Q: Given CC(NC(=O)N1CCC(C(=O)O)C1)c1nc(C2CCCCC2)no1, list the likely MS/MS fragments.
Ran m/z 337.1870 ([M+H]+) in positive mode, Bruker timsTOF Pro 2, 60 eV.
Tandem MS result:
68.050	190	C4H6N+
69.034	215	C4H5O+
70.065	999	C4H8N+
71.061	65	C3H7N2+
78.034	101	C5H4N+
81.069	59	C6H9+
82.029	106	C4H4NO+
96.045	231	C5H6NO+
97.041	138	C4H5N2O+
98.060	451	C5H8NO+
108.081	109
114.055	87	C5H8NO2+
124.039	140	C6H6NO2+
125.107	237	C7H13N2+
142.050	190	C6H8NO3+
151.087	135	C8H11N2O+
